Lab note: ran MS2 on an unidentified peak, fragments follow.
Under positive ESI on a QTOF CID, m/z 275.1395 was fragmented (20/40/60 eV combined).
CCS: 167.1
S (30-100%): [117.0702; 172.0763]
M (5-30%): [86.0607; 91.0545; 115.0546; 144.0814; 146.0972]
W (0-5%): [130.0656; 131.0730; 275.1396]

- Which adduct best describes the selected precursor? [M+H]+
- What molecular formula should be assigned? C15H18N2O3
- SMILES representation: Cc1ccc2[nH]c(C(=O)NCCCC(=O)O)cc2c1C
